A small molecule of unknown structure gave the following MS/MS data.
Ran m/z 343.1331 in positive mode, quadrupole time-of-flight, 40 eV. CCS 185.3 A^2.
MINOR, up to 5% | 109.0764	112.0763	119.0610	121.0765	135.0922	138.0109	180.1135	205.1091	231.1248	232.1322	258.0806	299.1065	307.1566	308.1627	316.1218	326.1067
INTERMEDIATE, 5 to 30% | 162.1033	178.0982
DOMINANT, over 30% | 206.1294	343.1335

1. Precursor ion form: [M+H]+
2. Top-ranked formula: C18H19ClN4O
3. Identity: 4-[2-(4-chlorophenyl)-3,5-dimethylpyrazolo[1,5-a]pyrimidin-7-yl]morpholine
4. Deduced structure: c1(Cl)ccc(-c2nn3c(N4CCOCC4)cc(C)nc3c2C)cc1
